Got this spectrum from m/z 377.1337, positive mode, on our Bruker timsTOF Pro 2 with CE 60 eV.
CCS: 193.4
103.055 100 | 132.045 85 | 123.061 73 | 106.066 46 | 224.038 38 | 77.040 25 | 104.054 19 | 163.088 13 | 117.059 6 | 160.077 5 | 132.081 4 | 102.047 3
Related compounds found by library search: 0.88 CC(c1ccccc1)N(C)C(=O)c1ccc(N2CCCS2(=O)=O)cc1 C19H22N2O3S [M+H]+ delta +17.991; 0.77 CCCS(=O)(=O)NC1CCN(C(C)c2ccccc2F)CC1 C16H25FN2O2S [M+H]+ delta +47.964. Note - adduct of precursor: [M+H]+. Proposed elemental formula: C19H21FN2O3S. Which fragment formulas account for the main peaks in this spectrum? 224.038 C10H10NO3S+; 123.061 C8H8F+. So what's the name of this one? 4-(1,1-dioxo-1lambda6,2-thiazolidin-2-yl)-N-[1-(4-fluorophenyl)ethyl]-N-methylbenzamide. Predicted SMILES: CC(c1ccc(F)cc1)N(C)C(=O)c1ccc(N2CCCS2(=O)=O)cc1.
